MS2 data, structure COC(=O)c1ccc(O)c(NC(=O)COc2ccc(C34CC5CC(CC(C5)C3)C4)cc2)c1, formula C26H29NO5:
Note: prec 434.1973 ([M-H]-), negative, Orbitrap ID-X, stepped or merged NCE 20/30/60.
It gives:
107.037 4
151.027 4
166.051 16
176.035 6
178.051 28
206.045 92
227.143 100
434.196 98
